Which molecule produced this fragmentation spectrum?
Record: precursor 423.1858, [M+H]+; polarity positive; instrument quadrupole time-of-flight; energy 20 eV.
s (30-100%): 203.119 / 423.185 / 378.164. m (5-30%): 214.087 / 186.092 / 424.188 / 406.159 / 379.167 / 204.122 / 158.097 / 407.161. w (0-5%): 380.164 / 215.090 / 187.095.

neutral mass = 422.1776
precursor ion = C23H27N4O2S+
neutral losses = CH3NO (formamide (or NH3 + CO)) to 378.164
formula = C23H26N4O2S
smiles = CC1CC(C(N)=O)c2ccccc2N1CC(=O)Nc1sc2c(c1C#N)CCCCC2
